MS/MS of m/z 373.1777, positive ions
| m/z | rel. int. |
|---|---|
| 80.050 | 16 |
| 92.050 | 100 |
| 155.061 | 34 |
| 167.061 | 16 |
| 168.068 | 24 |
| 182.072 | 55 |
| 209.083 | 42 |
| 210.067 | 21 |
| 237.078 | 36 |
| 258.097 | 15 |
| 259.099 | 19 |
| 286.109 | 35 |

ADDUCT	[M+H]+
FORMULA	C21H20N6O
SMILES	CCCNC(=O)c1cc(-c2cccnc2)nc2c1cnn2Cc1cccnc1
INSTRUMENT	Bruker timsTOF Pro 2
COLLISION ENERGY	60 eV
CCS	198.1
